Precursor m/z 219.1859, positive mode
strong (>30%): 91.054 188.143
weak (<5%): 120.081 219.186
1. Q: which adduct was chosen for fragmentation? [M+H]+
2. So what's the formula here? C14H22N2
3. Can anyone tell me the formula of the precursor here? C14H23N2+
4. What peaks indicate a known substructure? 91.054 = benzyl/tropylium
5. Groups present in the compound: secondary amine; tertiary amine; benzene ring; piperidine
6. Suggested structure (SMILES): C1(C)CCN(Cc2ccccc2)CC1NC
7. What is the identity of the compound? 1-BENZYL-N,4-DIMETHYLPIPERIDIN-3-AMINE
8. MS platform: Orbitrap ID-X
9. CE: NCE 30
